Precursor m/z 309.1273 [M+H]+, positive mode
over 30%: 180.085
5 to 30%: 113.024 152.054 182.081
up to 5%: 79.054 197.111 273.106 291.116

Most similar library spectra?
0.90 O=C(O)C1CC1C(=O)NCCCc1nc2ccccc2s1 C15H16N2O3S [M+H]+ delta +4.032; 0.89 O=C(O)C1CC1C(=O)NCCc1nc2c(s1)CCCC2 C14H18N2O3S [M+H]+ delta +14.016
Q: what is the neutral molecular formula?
C15H20N2O3S
Give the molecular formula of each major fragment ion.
180.085 C10H14NS+; 152.054 C8H10NS+; 113.024 C5H5O3+
Identify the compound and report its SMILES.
C(=O)(NCCCc1nc2c(s1)CCCC2)C1CC1C(=O)O
Identify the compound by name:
2-{[3-(4,5,6,7-tetrahydro-1,3-benzothiazol-2-yl)propyl]carbamoyl}cyclopropane-1-carboxylic acid
Which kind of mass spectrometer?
Bruker timsTOF Pro 2
Collision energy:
40 eV
CCS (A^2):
170.2
